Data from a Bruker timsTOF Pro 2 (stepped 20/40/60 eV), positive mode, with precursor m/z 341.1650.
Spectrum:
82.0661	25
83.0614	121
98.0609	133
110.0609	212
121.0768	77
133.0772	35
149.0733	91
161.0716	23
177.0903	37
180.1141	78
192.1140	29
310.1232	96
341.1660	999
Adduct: [M+H]+
Formula: C15H24N4O3S
Rdbe: 6
Smiles: CN1C(=O)CC(CNS(=O)(=O)CCC2CC2)C1c1nccn1C
